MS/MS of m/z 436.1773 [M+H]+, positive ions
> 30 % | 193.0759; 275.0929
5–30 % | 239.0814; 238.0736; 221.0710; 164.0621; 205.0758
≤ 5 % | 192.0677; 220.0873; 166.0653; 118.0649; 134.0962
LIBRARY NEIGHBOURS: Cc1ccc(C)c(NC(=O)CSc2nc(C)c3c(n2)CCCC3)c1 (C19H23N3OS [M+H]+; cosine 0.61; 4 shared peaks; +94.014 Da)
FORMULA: C26H21N5O2
FRAGMENTS: 275.0929 C16H11N4O+, 118.0649 C8H8N+
SMILES: O=C(Cn1ncn2nc(-c3cccc4ccccc34)cc2c1=O)N1CCCc2ccccc21
INSTRUMENT: Orbitrap ID-X
COLLISION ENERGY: NCE 60%
